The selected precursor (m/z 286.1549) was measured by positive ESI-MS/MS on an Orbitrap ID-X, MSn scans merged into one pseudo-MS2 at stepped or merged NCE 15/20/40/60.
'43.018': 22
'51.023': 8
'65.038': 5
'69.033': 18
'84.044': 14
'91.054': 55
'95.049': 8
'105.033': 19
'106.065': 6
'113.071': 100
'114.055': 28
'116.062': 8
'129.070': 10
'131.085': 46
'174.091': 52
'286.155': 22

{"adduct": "[M+H]+", "candidate_formulas": "C16H19N3O2 (-0.4 ppm), C8H23N5O4S (+1.9 ppm), C11H20ClN7 (+2.6 ppm), C13H20FN3O3 (-4.4 ppm); 11 CHNOPSFCl formulas within 5 ppm", "formula": "C16H19N3O2", "precursor_ion": "C16H20N3O2+", "diagnostic_ions": "91.054 = benzyl/tropylium", "smiles": "Cc1cc(CNC(=O)N2CCCC2c2ccccc2)no1", "name": "N-[(5-methyl-1,2-oxazol-3-yl)methyl]-2-phenylpyrrolidine-1-carboxamide"}
